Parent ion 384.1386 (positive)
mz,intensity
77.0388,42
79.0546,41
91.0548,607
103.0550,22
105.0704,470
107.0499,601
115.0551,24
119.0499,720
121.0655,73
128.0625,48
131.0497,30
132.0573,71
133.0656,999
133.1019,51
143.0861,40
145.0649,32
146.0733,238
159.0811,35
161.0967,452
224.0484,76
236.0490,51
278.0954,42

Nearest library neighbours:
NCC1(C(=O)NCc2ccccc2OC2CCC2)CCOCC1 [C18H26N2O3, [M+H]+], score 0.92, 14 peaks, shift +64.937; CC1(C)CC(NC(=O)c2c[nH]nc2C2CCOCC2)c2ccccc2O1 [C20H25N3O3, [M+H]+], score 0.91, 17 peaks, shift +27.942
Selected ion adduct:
[M+H]+
Give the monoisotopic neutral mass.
383.1304
Which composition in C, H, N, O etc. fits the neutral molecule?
C20H21N3O3S
Predicted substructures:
sulfone, benzene ring, pyrimidine
Resolved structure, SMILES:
c1ccc(OC2CCC2)c(CNc2ncnc3ccc(S(C)(=O)=O)cc23)c1
Which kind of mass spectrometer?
Bruker timsTOF Pro 2
Energy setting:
40 eV
CCS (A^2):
192.3
